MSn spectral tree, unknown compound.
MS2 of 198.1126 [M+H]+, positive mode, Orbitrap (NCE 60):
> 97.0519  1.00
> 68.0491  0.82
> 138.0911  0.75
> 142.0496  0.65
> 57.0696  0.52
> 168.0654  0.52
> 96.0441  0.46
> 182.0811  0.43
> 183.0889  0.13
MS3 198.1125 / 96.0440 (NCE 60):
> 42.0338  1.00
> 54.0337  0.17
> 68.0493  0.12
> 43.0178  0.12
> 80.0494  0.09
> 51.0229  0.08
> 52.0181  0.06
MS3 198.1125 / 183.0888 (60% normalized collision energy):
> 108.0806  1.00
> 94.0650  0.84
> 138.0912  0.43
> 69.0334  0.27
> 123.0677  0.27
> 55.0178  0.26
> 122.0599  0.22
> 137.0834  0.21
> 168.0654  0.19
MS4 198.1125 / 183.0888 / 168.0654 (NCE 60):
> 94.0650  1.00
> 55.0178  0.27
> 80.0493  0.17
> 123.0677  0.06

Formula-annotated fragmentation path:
C10H16NO3+, minus C5H10O2 gives C5H6NO+
C10H16NO3+, minus CH3 gives C9H13NO3+, minus CH3 gives C8H10NO3+
{"formula": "C10H15NO3", "smiles": "Cc1nc(C(C)(C)C)oc1CC(=O)O"}
